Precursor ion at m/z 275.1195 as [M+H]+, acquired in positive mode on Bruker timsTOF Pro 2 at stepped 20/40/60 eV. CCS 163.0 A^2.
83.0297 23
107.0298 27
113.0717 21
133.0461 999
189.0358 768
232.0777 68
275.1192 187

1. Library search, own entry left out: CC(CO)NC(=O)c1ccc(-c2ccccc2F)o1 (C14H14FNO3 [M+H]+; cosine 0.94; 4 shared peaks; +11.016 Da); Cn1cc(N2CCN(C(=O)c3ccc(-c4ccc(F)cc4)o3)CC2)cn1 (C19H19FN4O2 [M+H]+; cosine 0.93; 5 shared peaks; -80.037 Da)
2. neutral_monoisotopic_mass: 274.1118
3. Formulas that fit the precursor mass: C8H15FN8S (-0.8 ppm), C15H15FN2O2 (+1.7 ppm), C12H19ClF4 (+3.9 ppm), C10H16ClFN6 (+4.8 ppm), C9H17F3N2O4 (-6.6 ppm); 25 CHNOPSFCl formulas within 10 ppm
4. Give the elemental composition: C15H15FN2O2
5. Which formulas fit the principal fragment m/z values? 232.0777 C13H11FNO2+; 189.0358 C11H6FO2+; 133.0461 C9H6F+
6. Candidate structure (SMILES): O=C(c1ccc(-c2ccc(F)cc2)o1)N1CCNCC1
7. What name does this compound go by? 1-[5-(4-fluorophenyl)furan-2-carbonyl]piperazine
